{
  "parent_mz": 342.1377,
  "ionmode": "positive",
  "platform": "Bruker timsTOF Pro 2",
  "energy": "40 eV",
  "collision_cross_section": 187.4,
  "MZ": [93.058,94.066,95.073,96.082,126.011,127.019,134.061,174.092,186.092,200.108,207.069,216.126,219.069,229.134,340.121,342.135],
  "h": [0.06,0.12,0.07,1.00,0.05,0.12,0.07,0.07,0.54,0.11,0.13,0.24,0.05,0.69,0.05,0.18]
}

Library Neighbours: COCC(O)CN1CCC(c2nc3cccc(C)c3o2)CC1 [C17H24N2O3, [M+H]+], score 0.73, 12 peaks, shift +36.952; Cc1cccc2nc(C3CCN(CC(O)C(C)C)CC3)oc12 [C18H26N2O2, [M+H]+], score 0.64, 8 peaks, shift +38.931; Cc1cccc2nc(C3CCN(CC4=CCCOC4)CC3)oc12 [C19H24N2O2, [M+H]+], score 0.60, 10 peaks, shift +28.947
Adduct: [M+H]+
Candidate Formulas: C19H20ClN3O (+2.7 ppm), C11H21ClF5N3O (+3.2 ppm), C8H19F4N5O5 (-5.3 ppm); 53 CHNOPSFCl formulas within 10 ppm
Formula: C19H20ClN3O
Smiles: Cc1cccc2nc(C3CCN(Cc4ncccc4Cl)CC3)oc12
